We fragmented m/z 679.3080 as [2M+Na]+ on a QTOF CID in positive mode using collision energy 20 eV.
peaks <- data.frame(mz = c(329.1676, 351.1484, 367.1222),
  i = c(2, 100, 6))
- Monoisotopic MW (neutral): 328.1587
- Elemental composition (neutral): C19H21FN2O2
